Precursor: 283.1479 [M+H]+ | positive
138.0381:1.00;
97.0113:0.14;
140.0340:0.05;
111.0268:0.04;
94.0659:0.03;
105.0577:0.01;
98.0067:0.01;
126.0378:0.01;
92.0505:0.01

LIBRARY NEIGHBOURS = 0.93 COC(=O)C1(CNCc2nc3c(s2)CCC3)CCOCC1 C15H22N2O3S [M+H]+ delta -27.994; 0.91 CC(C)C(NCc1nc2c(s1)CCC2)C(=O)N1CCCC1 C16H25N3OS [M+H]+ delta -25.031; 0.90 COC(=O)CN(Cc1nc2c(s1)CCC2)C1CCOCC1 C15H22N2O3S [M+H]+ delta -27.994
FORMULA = C14H22N2O2S
RDBE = 5
SMILES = COC(=O)C(NCc1nc2c(s1)CCC2)C(C)(C)C
INSTRUMENT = Bruker timsTOF Pro 2
COLLISION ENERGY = 40 eV
CCS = 166.9
